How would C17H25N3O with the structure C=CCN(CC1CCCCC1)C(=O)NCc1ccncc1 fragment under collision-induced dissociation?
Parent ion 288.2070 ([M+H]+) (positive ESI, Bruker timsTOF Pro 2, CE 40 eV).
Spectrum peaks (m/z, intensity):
Intense [> 30 %]	135.0558
Moderate [5–30 %]	93.0575 97.1015 107.0607
Faint [≤ 5 %]	80.0495 154.1599
